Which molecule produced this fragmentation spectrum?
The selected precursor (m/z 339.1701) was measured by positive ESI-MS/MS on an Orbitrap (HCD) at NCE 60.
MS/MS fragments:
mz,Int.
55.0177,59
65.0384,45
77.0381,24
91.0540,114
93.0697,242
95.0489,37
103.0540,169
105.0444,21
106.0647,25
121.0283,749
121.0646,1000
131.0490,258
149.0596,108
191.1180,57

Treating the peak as [M+H]+ leaves a neutral of 339.1701 - 1.0073 = 338.1628 Da.
Exam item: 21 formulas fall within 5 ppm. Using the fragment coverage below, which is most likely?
C20H22N2O3 -0.6 ppm, 100%
C15H23ClN6O +1.9 ppm, 100%
C14H23N6O2P +2.4 ppm, 100%
C13H19FN8O2 +3.9 ppm, 100%
Tied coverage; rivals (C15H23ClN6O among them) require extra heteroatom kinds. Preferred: C20H22N2O3, -0.6 ppm, RDBE 11.
Fragments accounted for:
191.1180 C11H15N2O+, loss of C9H8O2
149.0596 C9H9O2+, loss of C11H14N2O
131.0490 C9H7O+, loss of C11H16N2O2
121.0646 C8H9O+, loss of C12H14N2O2
121.0283 C7H5O2+, loss of C13H18N2O
103.0540 C8H7+, loss of C12H16N2O3
93.0697 C7H9+, loss of C13H14N2O3
91.0540 C7H7+, loss of C13H16N2O3
55.0177 C3H3O+, loss of C17H20N2O2
Structural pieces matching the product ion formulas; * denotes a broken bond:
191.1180 *Nc1ccc(C)c(N2CCCC2=O)c1
149.0596 *C(=O)c1ccccc1OCC
121.0646 *c1ccccc1OCC
121.0283 *Oc1ccccc1C(*)=O
Annotation: CCOc1ccccc1C(=O)Nc1ccc(C)c(N2CCCC2=O)c1, C20H22N2O3
